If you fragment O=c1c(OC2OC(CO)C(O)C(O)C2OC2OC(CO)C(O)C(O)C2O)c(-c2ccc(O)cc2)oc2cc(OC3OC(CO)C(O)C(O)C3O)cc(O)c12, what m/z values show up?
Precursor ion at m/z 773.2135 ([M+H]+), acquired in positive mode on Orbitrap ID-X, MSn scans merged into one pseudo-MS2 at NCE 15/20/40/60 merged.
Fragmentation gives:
**INTENSE** 287.055 [C15H11O6+], 449.107 [C21H21O11+]
**MODERATE** 85.028 [C4H5O2+], 121.028, 153.018 [C7H5O4+]
**FAINT** 68.997 [C3HO2+], 69.033 [C4H5O+], 97.028 [C5H5O2+], 145.049 [C6H9O4+], 165.018, 213.055, 258.052 [C14H10O5+], 611.160 [C27H31O16+]
